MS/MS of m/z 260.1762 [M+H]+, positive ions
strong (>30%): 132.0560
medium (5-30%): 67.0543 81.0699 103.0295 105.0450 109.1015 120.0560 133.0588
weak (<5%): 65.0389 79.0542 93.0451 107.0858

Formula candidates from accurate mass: C15H21N3O (+1.8 ppm), C13H26NO2P (-4.6 ppm), C14H26ClNO (-5.3 ppm); 6 CHNOPSFCl formulas within 10 ppm. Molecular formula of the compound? C15H21N3O. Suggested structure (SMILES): COCCC1(CNc2ccc(C#N)nc2)CCCC1. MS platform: Bruker timsTOF Pro 2. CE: 40 eV. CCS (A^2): 167.3.
